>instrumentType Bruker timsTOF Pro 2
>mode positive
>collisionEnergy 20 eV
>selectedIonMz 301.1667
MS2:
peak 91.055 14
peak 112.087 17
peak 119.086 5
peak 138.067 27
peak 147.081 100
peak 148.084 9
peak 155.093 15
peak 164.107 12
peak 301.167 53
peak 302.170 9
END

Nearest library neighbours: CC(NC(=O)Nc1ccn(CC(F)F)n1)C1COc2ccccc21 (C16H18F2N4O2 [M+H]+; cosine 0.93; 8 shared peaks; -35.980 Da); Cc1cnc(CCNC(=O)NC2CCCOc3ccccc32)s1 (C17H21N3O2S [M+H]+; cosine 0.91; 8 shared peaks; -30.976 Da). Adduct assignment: [M+H]+. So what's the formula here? C16H20N4O2. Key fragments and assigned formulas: 155.093 C6H11N4O+, 147.081 C10H11O+, 138.067 C6H8N3O+, 112.087 C5H10N3+, 91.055 C7H7+. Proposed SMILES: Cc1cc(NC(=O)NC(C)C2COc3ccccc32)nn1C. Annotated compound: 1-[1-(2,3-dihydro-1-benzofuran-3-yl)ethyl]-3-(1,5-dimethyl-1H-pyrazol-3-yl)urea.
